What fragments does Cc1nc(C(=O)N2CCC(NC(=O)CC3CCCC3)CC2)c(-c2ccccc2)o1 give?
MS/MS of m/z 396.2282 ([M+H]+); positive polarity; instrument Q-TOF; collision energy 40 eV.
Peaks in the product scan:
83.0862 2 C6H11+
84.0815 9 C5H10N+
105.0342 6 C7H5O+
130.0657 12 C9H8N+
158.0605 16 C10H8NO+
186.0556 100 C11H8NO2+
203.0823 4 C11H11N2O2+
204.0663 2
269.1296 3 C16H17N2O2+
286.1560 6 C16H20N3O2+
